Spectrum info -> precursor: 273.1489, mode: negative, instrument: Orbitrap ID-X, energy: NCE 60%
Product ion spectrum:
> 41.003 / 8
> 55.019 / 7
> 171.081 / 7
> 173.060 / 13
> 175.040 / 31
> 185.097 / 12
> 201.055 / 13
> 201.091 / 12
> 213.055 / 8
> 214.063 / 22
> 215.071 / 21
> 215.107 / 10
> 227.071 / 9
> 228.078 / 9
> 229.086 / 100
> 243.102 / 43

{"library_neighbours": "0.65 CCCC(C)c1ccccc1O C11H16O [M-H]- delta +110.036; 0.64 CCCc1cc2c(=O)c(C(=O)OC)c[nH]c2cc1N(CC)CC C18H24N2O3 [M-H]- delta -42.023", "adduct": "[M-H]-", "formula": "C17H22O3", "fragments": "243.102 C15H15O3-; 229.086 C14H13O3-; 175.040 C10H7O3-", "smiles": "CCC(C)C=C(C)C=Cc1cc(O)c(C)c(O)c1C=O"}
